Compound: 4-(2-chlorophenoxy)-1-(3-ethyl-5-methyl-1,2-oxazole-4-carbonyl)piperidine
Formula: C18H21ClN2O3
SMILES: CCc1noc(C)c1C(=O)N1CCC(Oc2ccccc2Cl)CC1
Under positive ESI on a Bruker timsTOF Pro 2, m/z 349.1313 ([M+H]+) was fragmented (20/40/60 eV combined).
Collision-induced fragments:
Intense: [96.045 138.056 349.132]
Moderate: [68.014 212.084 221.129]
Faint: [84.082]
